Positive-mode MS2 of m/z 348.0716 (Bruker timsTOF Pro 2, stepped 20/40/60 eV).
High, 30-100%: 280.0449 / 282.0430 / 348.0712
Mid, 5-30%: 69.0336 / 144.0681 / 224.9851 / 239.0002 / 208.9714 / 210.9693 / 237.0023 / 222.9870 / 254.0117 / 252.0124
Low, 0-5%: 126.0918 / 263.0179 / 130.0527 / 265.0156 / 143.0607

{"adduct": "[M+H]+", "neutral_mass": "347.0633", "precursor_ion": "C16H19BrN3O+", "formula": "C16H18BrN3O", "rdbe": "9", "groups": "amide, aniline nitrogen, nitrile, benzene ring, aryl bromide", "name": "5-bromo-2-(4-cyclopropanecarbonyl-1,4-diazepan-1-yl)benzonitrile", "smiles": "N#Cc1cc(Br)ccc1N1CCCN(C(=O)C2CC2)CC1"}
